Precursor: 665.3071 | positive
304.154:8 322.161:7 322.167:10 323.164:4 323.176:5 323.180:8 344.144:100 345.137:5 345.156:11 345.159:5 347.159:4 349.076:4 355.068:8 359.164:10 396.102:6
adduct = [2M+Na]+
formula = C17H23NO5
smiles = C1(C)(C)CN(C(=O)Cc2ccc(C(=O)O)cc2)CC(COC)O1
instrument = Bruker timsTOF Pro 2
collision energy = 40 eV
ccs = 251.6
